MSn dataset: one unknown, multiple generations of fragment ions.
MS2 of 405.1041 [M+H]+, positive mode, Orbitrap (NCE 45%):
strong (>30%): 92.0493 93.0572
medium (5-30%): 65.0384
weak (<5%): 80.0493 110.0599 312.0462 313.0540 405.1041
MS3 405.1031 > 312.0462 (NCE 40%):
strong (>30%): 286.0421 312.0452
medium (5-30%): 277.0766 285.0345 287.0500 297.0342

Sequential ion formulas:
C21H15ClFN6+ -(C6H7N)-> C15H8ClFN5+
What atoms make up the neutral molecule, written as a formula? C21H14ClFN6
State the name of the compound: Tpl2 Kinase Inhibitor
Compound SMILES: C(Nc1cc2c(Nc3ccc(F)c(Cl)c3)c(C#N)cnc2cn1)c1cccnc1
